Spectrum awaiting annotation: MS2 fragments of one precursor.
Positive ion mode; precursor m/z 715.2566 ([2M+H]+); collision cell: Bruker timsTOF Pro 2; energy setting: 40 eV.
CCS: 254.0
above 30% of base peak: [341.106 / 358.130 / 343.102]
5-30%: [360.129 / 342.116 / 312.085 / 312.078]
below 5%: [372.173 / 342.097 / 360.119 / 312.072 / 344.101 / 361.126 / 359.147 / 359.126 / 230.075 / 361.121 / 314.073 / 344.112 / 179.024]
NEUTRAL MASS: 357.1244
PRECURSOR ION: C38H41Cl2N6O4+
FRAGMENTS: 341.106 C19H18ClN2O2+; 312.078 C18H15ClNO2+
FORMULA: C19H20ClN3O2
RDBE: 11
SMILES: NCc1cccc(NC(=O)C2CC(=O)N(Cc3ccccc3Cl)C2)c1
